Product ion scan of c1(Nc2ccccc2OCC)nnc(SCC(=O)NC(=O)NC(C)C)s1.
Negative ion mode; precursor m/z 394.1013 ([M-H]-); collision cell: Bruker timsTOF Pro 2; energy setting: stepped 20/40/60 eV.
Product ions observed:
LARGE, over 30%: 132.0328, 161.0720, 251.0192, 292.0224. MEDIUM, 5 to 30%: 88.9938, 90.0013, 130.0080, 174.0471, 309.0493, 394.1010. SMALL, up to 5%: 113.9898, 174.0121, 205.9838, 218.0391, 275.0613.
